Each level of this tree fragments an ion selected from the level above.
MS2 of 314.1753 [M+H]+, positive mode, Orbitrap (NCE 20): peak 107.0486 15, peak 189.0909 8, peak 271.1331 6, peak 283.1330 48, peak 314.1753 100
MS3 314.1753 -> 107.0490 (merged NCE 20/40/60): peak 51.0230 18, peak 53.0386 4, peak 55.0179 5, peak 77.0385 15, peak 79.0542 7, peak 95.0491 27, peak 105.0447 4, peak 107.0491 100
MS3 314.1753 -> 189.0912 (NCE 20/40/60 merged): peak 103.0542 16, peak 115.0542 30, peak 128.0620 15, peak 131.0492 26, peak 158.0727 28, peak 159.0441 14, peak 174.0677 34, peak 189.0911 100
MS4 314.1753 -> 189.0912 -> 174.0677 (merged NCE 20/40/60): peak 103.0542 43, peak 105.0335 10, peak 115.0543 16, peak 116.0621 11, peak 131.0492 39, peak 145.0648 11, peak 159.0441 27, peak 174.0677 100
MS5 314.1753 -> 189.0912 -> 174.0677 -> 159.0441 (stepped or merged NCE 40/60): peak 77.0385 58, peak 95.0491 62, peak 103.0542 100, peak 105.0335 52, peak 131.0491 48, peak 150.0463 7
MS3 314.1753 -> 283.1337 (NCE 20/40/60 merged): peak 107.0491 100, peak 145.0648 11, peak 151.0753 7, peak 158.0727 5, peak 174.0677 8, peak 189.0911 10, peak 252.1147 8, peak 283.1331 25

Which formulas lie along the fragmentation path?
C19H24NO3+ -(C12H17NO2)-> C7H7O+
C19H24NO3+ -(C7H11NO)-> C12H13O2+ -(CH3)-> C11H10O2+ -(CH3)-> C10H7O2+
C19H24NO3+ -(CH5N)-> C18H19O3+
Chemical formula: C19H23NO3. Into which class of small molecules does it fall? Benzylisoquinolines. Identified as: Armepavine. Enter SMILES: COc1cc2c(cc1OC)C(Cc1ccc(O)cc1)N(C)CC2. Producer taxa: Nelumbo nucifera, Berberis integerrima, Berberis turcomanica and 7 more.
